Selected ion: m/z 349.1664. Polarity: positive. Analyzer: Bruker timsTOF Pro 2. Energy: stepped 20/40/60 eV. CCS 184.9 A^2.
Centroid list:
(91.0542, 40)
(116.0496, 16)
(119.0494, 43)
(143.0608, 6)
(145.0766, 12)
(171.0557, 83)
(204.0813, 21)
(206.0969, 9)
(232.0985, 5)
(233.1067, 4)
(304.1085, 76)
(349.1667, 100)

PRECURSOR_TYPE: [M+H]+. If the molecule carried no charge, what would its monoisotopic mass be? 348.1586. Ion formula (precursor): C20H21N4O2+. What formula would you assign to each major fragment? 304.1085 C18H14N3O2+; 171.0557 C10H7N2O+; 119.0494 C8H7O+. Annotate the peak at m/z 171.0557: C10H7N2O+. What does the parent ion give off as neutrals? C2H7N (dimethylamine or ethylamine) to 304.1085. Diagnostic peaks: 91.0542 = benzyl/tropylium. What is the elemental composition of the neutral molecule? C20H20N4O2. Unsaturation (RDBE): 13. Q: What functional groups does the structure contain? amide; benzene ring; imidazole. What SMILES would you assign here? CCNC(=O)c1cccc(CNC(=O)c2cncn2-c2ccccc2)c1.
